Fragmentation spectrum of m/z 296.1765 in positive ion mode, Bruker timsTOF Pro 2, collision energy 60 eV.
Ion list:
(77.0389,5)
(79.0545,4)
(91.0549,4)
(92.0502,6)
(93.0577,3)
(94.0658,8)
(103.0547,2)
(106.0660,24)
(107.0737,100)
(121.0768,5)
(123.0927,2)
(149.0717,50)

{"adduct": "[M+H]+", "formula": "C18H21N3O", "precursor_ion": "C18H22N3O+", "fragments": "149.0717 C8H9N2O+, 107.0737 C7H9N+, 106.0660 C7H8N+, 94.0658 C6H8N+, 92.0502 C6H6N+", "groups": "urea, benzene ring, pyridine", "name": "1-[(6-methylpyridin-3-yl)methyl]-3-[(1-phenylcyclopropyl)methyl]urea", "smiles": "c1(C)ccc(CNC(=O)NCC2(c3ccccc3)CC2)cn1"}
